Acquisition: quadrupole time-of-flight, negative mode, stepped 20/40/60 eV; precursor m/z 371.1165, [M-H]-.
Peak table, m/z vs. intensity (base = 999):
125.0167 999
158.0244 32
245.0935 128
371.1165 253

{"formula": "C20H21ClN2O3", "groups": "amide; benzene ring; morpholine; aryl chloride", "smiles": "O=C(Cc1ccccc1Cl)Nc1ccc(CC(=O)N2CCOCC2)cc1", "name": "2-(2-chlorophenyl)-N-{4-[2-(morpholin-4-yl)-2-oxoethyl]phenyl}acetamide"}
